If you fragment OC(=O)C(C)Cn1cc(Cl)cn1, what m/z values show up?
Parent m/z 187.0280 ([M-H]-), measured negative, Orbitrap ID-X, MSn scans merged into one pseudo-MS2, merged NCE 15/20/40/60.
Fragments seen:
100.991 999 C3H2ClN2-
73.980 112
65.014 77 C3HN2-
187.028 50 C7H8ClN2O2-
64.006 24 C3N2-
